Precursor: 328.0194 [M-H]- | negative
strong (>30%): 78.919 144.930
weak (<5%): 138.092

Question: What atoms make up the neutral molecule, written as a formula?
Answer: C13H16BrNO4
Question: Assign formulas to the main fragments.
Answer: 144.930 C4H2BrO-; 78.919 Br-
Question: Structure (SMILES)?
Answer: O=C(O)CC1CCCN(C(=O)c2occc2Br)CC1
Question: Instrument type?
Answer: Bruker timsTOF Pro 2
Question: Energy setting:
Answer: 40 eV
Question: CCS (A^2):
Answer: 172.0
